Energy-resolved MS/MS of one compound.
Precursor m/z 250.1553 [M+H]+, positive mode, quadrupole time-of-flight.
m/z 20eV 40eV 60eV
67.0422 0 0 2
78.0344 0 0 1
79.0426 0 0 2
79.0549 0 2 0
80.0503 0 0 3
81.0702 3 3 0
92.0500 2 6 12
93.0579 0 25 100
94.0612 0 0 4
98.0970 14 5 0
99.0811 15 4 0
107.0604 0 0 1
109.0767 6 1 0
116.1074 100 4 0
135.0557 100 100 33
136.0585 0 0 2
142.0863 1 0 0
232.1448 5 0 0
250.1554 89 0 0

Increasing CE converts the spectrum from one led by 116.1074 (C6H14NO+) to one led by 93.0579 (C6H7N+).
Fragments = 135.0557 C7H7N2O+; 116.1074 C6H14NO+; 99.0811 C6H11O+; 98.0970 C6H12N+; 93.0579 C6H7N+; 92.0500 C6H6N+
Formula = C13H19N3O2
Smiles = CC1(CO)CCCN1C(=O)NCc1cccnc1
Name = 2-(hydroxymethyl)-2-methyl-N-[(pyridin-3-yl)methyl]pyrrolidine-1-carboxamide
